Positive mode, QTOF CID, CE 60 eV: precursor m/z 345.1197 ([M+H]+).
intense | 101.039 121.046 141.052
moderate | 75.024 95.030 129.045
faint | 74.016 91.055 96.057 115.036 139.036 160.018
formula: C14H18F2N4O2S
groups: sulfonamide; benzene ring; aryl fluoride
smiles: CC(c1ccc(F)cc1F)n1cc(CCS(=O)(=O)N(C)C)nn1
